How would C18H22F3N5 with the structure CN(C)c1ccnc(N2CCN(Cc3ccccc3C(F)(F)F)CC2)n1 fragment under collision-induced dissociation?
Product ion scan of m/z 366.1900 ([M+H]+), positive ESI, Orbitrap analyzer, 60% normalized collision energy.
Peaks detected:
low abundance (0-5%):
95.0600 [C5H7N2+]; 97.0757 [C5H9N2+]; 151.0976 [C7H11N4+]; 163.0979 [C8H11N4+]
less abundant (5-30%):
139.0976 [C6H11N4+]; 140.0816; 159.0415 [C8H6F3+]; 191.1292 [C10H15N4+]
abundant (30-100%):
165.1135 [C8H13N4+]
